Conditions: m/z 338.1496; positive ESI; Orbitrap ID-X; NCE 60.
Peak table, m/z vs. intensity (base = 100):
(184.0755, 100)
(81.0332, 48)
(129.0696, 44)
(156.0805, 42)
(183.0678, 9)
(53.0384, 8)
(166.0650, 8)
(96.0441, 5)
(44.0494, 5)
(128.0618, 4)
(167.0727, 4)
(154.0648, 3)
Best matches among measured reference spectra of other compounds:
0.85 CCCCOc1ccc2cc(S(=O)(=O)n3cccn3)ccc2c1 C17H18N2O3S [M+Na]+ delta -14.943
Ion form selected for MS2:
[M+H]+
Mass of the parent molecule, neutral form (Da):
337.1426
Which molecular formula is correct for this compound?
C19H19N3O3
What's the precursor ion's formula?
C19H20N3O3+
Which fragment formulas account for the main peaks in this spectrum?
184.0755 C12H10NO+; 156.0805 C11H10N+; 81.0332 C5H5O+
Please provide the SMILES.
CN(Cc1cccnc1Oc1ccccc1)C(=O)NCc1ccco1
What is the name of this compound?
3-[(FURAN-2-YL)METHYL]-1-METHYL-1-[(2-PHENOXYPYRIDIN-3-YL)METHYL]UREA
